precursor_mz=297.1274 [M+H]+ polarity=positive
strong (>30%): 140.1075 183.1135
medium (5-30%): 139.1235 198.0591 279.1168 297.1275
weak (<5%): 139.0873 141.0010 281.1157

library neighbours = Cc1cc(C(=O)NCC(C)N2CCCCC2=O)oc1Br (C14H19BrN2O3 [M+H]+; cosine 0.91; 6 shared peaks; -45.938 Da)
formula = C14H20N2O3S
precursor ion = C14H21N2O3S+
fragments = 279.1168 C14H19N2O2S+, 198.0591 C9H12NO2S+, 183.1135 C9H15N2O2+, 140.1075 C8H14NO+, 139.1235 C8H15N2+
smiles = CSc1ccc(C(=O)NCC(C)N2CCCCC2=O)o1
instrument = Bruker timsTOF Pro 2
collision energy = 20 eV
ccs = 170.4
